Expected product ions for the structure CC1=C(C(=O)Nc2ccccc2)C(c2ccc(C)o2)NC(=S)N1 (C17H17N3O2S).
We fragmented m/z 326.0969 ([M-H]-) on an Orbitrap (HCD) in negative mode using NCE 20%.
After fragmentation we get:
{"ms2": [[292.107, 6], [268.053, 15], [267.112, 4], [244.054, 4], [233.037, 3], [226.085, 3], [207.058, 5], [173.071, 37], [132.044, 2], [57.975, 100], [57.034, 4]]}
